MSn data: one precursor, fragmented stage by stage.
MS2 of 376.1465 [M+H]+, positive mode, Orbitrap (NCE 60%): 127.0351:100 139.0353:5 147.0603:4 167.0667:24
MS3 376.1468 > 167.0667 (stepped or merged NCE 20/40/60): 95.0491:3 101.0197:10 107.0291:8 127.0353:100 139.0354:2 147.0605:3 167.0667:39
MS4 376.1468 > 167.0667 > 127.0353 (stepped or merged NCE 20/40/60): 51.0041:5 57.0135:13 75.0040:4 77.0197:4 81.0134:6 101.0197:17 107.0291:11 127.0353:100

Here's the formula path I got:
C19H20F2N3O3+ -(C9H11N3O3)-> C10H9F2+ -(C3H4)-> C7H5F2+
Which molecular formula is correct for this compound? C19H19F2N3O3. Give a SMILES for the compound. O=C(NCc1nc2c(c(=O)[nH]1)COCC2)C1(c2c(F)cccc2F)CCC1.
